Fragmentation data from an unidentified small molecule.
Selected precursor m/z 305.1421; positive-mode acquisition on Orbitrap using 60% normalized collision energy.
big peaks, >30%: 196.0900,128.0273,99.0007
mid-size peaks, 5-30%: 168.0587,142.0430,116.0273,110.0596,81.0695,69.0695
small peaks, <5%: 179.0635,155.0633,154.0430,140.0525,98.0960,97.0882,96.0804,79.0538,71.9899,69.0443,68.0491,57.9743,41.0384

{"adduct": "[M+H]+", "formula": "C15H20N4OS", "smiles": "Cc1cc(OCC2CCN(c3nnc(C)s3)CC2)ccn1"}
